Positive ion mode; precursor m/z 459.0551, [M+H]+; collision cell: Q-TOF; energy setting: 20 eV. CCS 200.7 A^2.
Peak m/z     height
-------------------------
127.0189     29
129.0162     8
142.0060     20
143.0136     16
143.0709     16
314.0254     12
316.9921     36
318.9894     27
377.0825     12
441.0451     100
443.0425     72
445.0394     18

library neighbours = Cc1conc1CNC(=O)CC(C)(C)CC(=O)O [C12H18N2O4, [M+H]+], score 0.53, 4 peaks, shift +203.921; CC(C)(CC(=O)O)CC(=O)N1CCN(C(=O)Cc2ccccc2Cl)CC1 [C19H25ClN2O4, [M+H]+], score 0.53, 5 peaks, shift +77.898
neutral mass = 458.0470
formula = C19H20Cl2N2O5S
neutral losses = H2O (water) to 441.0451
smiles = CC(C)(CC(=O)O)CC(=O)Nc1ccc(Cl)c(S(=O)(=O)Nc2cccc(Cl)c2)c1
